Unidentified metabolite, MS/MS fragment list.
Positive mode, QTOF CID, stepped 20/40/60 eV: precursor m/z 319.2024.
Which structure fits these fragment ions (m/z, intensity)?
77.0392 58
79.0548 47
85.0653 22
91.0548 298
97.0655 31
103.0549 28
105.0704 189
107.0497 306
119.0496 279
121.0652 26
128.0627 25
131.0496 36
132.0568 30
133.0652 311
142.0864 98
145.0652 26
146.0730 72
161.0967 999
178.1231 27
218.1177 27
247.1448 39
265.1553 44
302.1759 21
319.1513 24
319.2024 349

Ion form [M+H]+; neutral M computed as 319.2024 - 1.0073 = 318.1951.
My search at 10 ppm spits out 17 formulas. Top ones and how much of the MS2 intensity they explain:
C11H26N8OS +0.3 ppm, 32%
C18H26N2O3 +2.5 ppm, 97%
C12H27N6O2P +5.7 ppm, 40%
C11H23FN8O2 +7.3 ppm, 40%
C13H24F2N6O -8.9 ppm, 34%
In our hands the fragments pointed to C18H26N2O3: +2.5 ppm, RDBE 7.
Main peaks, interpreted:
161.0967 C11H13O+, loss of C7H14N2O2
142.0864 C7H12NO2+, loss of C11H15NO
133.0652 C9H9O+, loss of C9H18N2O2
119.0496 C8H7O+, loss of C10H20N2O2
107.0497 C7H7O+, loss of C11H20N2O2
105.0704 C8H9+, loss of C10H18N2O3
91.0548 C7H7+, loss of C11H20N2O3; benzyl/tropylium
Pieces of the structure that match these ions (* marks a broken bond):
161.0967 *Cc1ccccc1OC1CCC1
142.0864 *C(=O)C1(CN)CCOCC1
107.0497 *Cc1ccccc1O*
91.0548 *Cc1ccccc1*
Assigned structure NCC1(C(=O)NCc2ccccc2OC2CCC2)CCOCC1; molecular formula C18H26N2O3.
